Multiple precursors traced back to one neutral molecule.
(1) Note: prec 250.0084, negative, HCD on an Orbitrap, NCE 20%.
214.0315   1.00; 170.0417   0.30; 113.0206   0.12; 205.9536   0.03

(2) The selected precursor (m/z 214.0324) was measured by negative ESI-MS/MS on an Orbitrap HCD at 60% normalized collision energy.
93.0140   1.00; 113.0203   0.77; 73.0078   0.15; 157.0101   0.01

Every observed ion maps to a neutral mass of 215.0390 from 250.0084 as [M+Cl]-; 215.0397 from 214.0324 as [M-H]-.
formula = C9H7F2NO3
fragments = from the [M+Cl]- precursor, 214.0315 C9H6F2NO3-; 170.0417 C8H6F2NO-; 113.0206 C6H3F2-
smiles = N(CC(=O)O)C(=O)c1ccc(F)c(F)c1
